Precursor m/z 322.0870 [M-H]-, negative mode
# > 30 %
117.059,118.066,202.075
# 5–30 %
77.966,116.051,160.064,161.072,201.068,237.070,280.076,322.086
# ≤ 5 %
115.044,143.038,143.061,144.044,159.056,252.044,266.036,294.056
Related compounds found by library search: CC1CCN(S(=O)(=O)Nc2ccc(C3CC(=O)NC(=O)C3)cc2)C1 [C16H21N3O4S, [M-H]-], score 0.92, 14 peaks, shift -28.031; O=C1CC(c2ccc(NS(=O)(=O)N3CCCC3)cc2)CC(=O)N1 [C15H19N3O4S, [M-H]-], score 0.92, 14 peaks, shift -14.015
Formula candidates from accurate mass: C14H17N3O4S (+0.9 ppm), C11H18FN3O5S (-2.6 ppm), C11H21N3O4S2 (-9.5 ppm); 64 CHNOPSFCl formulas within 10 ppm
What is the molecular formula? C14H17N3O4S
Present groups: imide, aniline nitrogen, sulfonamide, benzene ring
Give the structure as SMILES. O=C1CC(c2ccc(NS(=O)(=O)N3CCC3)cc2)CC(=O)N1
Instrument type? Bruker timsTOF Pro 2
Which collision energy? 40 eV
Collision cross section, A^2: 178.0
